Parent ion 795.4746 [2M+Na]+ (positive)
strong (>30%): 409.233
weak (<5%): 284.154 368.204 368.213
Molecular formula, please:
C20H30N6O2
Ion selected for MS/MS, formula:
C40H60N12NaO4+
Sum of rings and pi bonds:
9
Instrument:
Bruker timsTOF Pro 2
CE:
60 eV
Collision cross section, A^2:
277.3
